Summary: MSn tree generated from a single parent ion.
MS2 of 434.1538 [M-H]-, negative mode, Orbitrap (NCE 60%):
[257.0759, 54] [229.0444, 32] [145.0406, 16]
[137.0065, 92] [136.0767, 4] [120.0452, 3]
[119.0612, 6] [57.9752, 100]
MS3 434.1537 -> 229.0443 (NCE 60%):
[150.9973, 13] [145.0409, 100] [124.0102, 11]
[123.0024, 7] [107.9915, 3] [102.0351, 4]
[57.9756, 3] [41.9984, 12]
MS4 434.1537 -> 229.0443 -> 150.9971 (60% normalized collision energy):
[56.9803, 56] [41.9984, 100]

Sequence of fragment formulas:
C24H24N3O3S- -(C12H15NO2)-> C12H9N2OS- -(C6H6)-> C6H3N2OS-
FORMULA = C24H25N3O3S
SMILES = COc1ccccc1CCNC(=O)C1CCCc2sc(NC(=O)c3ccccc3)nc21
